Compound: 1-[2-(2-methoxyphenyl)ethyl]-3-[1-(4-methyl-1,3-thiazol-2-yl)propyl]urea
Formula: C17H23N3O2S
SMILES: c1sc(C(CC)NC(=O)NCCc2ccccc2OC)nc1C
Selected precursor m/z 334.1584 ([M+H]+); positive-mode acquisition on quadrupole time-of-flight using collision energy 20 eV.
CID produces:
{'135.0811','119'; '140.0532','1000'; '152.1078','171'; '157.0800','578'; '183.0591','341'; '185.0567','20'; '334.1593','38'}
